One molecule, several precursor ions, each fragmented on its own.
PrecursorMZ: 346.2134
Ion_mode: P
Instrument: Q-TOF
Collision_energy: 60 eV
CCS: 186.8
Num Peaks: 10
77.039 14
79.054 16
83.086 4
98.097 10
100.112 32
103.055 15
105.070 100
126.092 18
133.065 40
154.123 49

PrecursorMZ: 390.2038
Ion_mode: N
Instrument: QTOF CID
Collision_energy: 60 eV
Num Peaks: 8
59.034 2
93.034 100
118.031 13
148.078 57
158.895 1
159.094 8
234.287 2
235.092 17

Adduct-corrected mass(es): 345.2061 from 346.2134 as [M+H]+, 345.2056 from 390.2038 as [M+HCOO]-.
- What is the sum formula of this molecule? C19H27N3O3
- Annotate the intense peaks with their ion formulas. from the [M+H]+ precursor, 154.123 C9H16NO+, 133.065 C9H9O+, 126.092 C7H12NO+, 105.070 C8H9+, 100.112 C6H14N+
- Can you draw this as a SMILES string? C(=O)(NCCC(=O)N1CCCCCC1)NC1CCOc2ccccc21
